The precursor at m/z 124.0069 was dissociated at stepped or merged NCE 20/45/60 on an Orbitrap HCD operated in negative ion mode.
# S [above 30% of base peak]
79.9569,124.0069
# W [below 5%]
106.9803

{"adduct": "[M-H]-", "formula": "C2H7NO3S", "fragments": "79.9569 O3S-", "diagnostic_ions": "79.9569 = SO3 radical anion", "rdbe": "0", "class": "Organic acids and derivatives > Organic sulfonic acids and derivatives > Organosulfonic acids and derivatives", "smiles": "NCCS(=O)(=O)O", "name": "taurine", "reported_from": "Homo sapiens, Artemisia herba-alba and 8 more"}
